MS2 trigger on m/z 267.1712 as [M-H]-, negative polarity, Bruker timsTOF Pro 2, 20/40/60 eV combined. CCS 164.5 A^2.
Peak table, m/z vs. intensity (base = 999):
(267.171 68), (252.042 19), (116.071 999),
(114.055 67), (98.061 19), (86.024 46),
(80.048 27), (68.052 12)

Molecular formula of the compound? C14H24N2O3
Report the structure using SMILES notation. C1(CO)CC(O)CN1C(=O)NC(C1CCC1)C1CC1
Any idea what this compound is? (2S,4S)-N-[cyclobutyl(cyclopropyl)methyl]-4-hydroxy-2-(hydroxymethyl)pyrrolidine-1-carboxamide
